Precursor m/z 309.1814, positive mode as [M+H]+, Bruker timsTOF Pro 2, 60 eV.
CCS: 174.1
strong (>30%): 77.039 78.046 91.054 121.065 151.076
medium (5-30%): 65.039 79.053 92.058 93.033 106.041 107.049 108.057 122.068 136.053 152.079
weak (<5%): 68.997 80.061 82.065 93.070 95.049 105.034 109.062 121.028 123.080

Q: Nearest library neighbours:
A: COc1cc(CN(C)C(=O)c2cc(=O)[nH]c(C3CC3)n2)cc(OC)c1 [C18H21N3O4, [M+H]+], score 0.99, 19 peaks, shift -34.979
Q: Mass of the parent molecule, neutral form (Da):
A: 308.1736
Q: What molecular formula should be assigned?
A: C16H24N2O4
Q: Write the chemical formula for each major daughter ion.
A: 151.076 C9H11O2+; 121.065 C8H9O+; 91.054 C7H7+; 78.046 C6H6+; 77.039 C6H5+
Q: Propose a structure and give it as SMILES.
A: C1CCN(Cc2cc(OC)cc(OC)c2)C1(COC)C(N)=O
